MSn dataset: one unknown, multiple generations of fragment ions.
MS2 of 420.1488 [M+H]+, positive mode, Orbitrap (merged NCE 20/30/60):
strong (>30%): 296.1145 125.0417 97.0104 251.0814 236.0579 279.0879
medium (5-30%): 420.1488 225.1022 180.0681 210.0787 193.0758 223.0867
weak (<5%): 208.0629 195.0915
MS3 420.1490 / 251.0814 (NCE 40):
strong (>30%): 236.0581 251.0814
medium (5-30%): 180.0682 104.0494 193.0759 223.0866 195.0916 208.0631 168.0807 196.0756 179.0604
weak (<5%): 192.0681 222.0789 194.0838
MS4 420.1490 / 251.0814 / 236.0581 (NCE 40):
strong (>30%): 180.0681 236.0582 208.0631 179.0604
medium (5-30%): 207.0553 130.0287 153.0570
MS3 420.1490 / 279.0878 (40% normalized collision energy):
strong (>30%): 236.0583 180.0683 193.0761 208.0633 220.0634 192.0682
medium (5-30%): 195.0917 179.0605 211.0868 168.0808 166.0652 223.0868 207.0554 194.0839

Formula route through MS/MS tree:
C22H22N5O2S+, minus C7H11NS gives C15H11N4O2+
formula	C22H21N5O2S
smiles	COc1ccccc1-n1nnc(C(=O)NC(CC)c2cccs2)c1-c1ccccn1
